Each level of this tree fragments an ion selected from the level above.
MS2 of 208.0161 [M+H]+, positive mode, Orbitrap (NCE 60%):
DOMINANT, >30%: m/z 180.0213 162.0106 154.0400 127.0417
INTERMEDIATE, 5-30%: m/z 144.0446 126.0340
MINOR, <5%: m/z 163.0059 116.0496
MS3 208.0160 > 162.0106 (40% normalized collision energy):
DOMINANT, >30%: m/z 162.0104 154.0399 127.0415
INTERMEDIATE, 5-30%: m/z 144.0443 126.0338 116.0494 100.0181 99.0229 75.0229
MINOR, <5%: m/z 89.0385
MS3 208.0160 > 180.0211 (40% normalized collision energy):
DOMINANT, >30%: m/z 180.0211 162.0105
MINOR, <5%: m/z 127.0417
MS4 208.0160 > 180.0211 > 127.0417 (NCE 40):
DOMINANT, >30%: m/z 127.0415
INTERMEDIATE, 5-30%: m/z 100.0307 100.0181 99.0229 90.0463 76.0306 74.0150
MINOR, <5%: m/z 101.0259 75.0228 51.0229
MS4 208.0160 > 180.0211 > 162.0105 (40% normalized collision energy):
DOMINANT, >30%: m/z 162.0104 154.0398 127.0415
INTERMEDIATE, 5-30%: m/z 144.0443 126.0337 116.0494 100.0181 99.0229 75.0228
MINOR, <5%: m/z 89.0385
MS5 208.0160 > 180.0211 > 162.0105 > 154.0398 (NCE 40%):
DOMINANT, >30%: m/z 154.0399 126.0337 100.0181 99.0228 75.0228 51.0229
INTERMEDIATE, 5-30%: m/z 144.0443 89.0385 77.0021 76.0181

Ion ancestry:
C10H7ClNO2+ -(CH2O2)-> C9H5ClN+
C10H7ClNO2+ -(CO)-> C9H7ClNO+ -(ClH2O)-> C9H5N+
C10H7ClNO2+ -(CO)-> C9H7ClNO+ -(H2O)-> C9H5ClN+
{"formula": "C10H6ClNO2", "smiles": "O=C(O)c1nc2ccccc2cc1Cl"}
